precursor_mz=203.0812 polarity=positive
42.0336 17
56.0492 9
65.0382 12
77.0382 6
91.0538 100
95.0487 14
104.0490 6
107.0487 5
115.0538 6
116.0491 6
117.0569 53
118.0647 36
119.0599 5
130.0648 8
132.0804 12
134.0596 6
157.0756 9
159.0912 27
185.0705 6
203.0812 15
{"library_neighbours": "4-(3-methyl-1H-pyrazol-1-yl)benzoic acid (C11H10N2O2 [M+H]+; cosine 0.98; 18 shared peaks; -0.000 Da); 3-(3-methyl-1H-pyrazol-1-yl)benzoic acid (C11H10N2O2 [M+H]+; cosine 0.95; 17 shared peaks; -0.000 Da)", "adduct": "[M+H]+", "formula": "C11H10N2O2", "neutral_losses": "H2O (water) to 185.0705; CO2 (carbon dioxide) to 159.0912; CH2O2 (formic acid (or H2O + CO)) to 157.0756", "diagnostic_ions": "77.0382 = phenyl", "name": "4-(5-methyl-1H-pyrazol-1-yl)benzoic acid", "smiles": "Cc1ccnn1-c1ccc(C(=O)O)cc1", "instrument": "Orbitrap ID-X", "collision_energy": "NCE 45"}
